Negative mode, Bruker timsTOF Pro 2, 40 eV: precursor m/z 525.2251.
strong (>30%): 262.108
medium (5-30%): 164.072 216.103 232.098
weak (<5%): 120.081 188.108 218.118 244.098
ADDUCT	[2M-H]-
FORMULA	C14H17NO4
FRAGMENTS	262.108 C14H16NO4-; 232.098 C13H14NO3-; 164.072 C9H10NO2-
SMILES	O=C(O)CCc1cccc(NC(=O)C2CCOC2)c1
